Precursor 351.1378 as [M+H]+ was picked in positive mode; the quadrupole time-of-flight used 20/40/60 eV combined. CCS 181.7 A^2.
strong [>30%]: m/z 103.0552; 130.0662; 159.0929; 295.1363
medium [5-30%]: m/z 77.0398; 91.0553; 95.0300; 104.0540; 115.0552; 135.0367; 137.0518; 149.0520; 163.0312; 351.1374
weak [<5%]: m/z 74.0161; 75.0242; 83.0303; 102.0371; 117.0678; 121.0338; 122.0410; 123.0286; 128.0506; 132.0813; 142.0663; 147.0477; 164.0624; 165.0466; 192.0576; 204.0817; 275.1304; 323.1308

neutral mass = 350.1291
precursor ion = C18H16FN6O+
fragments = 163.0312 C8H4FN2O+, 149.0520 C8H6FN2+, 137.0518 C7H6FN2+, 135.0367 C7H4FN2+, 95.0300 C6H4F+
formula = C18H15FN6O
rdbe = 14
groups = benzene ring; aryl fluoride
smiles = c1cccc(-c2noc(Cn3nnnc3CCc3ccccc3)n2)c1F
name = 1-{[3-(2-fluorophenyl)-1,2,4-oxadiazol-5-yl]methyl}-5-(2-phenylethyl)-1H-1,2,3,4-tetrazole
